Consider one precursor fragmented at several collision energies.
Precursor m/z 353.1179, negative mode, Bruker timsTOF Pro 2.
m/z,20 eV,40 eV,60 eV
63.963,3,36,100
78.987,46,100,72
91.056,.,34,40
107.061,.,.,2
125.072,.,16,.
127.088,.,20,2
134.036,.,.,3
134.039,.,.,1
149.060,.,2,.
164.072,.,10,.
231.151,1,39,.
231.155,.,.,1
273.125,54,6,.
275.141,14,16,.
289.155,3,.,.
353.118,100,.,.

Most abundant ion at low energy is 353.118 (C16H21N2O5S-); at high energy it is 63.963 (O2S-).
Adduct	[M-H]-
Fragments	275.141 C15H19N2O3-; 273.125 C15H17N2O3-; 231.151 C14H19N2O-; 164.072 C9H10NO2-; 127.088 C6H11N2O-; 125.072 C6H9N2O-; 91.056 C7H7-; 78.987 CH3O2S-
Formula	C16H22N2O5S
Smiles	OC(=O)c1cccc(CCNC(=O)C2CCCCN2S(C)(=O)=O)c1
